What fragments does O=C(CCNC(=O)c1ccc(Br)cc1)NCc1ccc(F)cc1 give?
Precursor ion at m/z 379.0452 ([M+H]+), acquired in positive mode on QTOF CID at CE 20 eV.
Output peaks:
{379.045, 11%}
{253.982, 100%}
{211.971, 13%}
{182.945, 21%}
{180.083, 10%}
{109.045, 15%}
Collision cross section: 188.4
